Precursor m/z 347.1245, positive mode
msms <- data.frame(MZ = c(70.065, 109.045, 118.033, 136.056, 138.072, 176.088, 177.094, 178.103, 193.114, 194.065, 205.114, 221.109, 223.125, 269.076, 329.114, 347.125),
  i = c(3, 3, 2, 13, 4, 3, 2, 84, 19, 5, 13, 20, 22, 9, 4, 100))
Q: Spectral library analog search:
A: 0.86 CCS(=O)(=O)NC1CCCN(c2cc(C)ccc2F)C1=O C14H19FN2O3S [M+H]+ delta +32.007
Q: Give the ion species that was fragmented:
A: [M+H]+
Q: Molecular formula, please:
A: C15H20F2N2O3S
Q: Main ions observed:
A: 329.114 C15H19F2N2O2S+; 194.065 C7H13FNO2S+; 138.072 C8H9FN+
Q: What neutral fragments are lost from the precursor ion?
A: H2O (water) to 329.114
Q: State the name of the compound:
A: 3-fluoro-N-[1-(2-fluoro-5-methylphenyl)-2-oxopiperidin-3-yl]propane-1-sulfonamide
Q: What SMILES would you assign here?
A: Cc1ccc(F)c(N2CCCC(NS(=O)(=O)CCCF)C2=O)c1
Q: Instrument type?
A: Bruker timsTOF Pro 2
Q: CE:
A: stepped 20/40/60 eV
Q: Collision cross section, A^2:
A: 176.0
